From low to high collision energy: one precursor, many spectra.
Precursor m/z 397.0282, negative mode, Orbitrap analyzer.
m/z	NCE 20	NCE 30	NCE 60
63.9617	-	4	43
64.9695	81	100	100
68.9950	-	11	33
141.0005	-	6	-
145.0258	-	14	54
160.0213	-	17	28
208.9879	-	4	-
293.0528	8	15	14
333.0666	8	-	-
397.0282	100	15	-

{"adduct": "[M-H]-", "formula": "C17H13F3N2O2S2", "smiles": "O=S(=O)(NCc1ccnc(-c2ccsc2)c1)c1ccccc1C(F)(F)F"}
